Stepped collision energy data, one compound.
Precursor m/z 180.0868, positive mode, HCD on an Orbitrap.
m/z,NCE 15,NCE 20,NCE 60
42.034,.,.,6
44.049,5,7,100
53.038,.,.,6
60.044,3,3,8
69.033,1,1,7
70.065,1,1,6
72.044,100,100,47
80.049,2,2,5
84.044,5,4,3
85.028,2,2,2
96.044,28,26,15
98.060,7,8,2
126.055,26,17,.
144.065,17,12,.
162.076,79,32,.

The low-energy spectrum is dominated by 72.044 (C3H6NO+), the high-energy spectrum by 44.049 (C2H6N+).
Adduct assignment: [M+H]+. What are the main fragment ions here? 162.076 C6H12NO4+, 144.065 C6H10NO3+, 126.055 C6H8NO2+, 96.044 C5H6NO+, 72.044 C3H6NO+, 44.049 C2H6N+. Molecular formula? C6H13NO5. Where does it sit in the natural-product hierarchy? Carbohydrates > Aminosugars and aminoglycosides. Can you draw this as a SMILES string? NC1C(O)OC(CO)C(O)C1O. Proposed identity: D-Galactosamine. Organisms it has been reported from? Escherichia coli.
